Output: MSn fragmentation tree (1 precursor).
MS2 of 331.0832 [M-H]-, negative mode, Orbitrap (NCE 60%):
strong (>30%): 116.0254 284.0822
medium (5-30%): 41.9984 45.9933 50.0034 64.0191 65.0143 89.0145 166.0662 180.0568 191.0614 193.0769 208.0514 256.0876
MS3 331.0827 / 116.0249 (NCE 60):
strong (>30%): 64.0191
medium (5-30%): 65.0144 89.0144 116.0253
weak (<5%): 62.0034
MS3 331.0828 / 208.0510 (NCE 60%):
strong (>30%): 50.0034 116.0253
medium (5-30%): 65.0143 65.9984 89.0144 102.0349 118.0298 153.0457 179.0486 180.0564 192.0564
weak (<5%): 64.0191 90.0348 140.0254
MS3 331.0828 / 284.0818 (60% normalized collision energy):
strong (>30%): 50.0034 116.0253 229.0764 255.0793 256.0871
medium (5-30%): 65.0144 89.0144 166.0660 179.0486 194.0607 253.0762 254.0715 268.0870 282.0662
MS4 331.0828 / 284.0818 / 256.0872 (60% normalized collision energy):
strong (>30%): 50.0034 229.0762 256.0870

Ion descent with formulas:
C18H11N4O3-, minus C12H9NO3 gives C6H2N3-
C18H11N4O3-, minus C6H5NO2 gives C12H6N3O-
C18H11N4O3-, minus HNO2 gives C18H10N3O-, minus CO gives C17H10N3-
formula: C18H12N4O3
smiles: O=[N+]([O-])c1ccc(Nc2ccccc2-c2ccccc2)c2nonc12
name: 10074-G5
